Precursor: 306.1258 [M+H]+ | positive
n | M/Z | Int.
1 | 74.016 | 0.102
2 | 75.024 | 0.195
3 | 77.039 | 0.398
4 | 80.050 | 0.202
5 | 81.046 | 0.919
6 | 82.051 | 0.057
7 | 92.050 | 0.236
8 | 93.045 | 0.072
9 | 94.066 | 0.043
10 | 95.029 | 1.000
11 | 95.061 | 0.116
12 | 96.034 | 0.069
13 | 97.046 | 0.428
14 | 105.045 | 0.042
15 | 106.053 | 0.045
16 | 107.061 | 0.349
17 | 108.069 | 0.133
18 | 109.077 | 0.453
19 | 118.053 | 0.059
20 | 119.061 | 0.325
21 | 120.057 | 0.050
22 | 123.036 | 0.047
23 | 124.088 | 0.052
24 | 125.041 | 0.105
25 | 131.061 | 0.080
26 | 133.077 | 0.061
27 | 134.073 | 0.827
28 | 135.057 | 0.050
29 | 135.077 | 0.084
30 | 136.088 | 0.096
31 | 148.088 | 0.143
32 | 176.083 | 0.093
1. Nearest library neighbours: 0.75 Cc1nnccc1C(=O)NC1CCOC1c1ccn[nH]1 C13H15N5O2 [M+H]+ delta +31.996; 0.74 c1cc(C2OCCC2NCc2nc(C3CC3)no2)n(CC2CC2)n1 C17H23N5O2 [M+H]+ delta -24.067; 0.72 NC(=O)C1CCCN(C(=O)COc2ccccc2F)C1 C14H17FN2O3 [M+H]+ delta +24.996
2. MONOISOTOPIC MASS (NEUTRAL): 305.1176
3. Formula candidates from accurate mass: C7H18ClF2N7O2 (+2.2 ppm), C13H21FNO4P (-2.3 ppm), C15H16FN3O3 (+3.1 ppm), C7H21ClFN7OS (-5.1 ppm); 41 CHNOPSFCl formulas within 10 ppm
4. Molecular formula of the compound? C15H16FN3O3
5. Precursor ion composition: C15H17FN3O3+
6. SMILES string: O=C(COc1ccccc1F)NC1CCOC1c1ccn[nH]1
7. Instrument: Bruker timsTOF Pro 2
8. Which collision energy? 60 eV
9. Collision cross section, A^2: 169.9
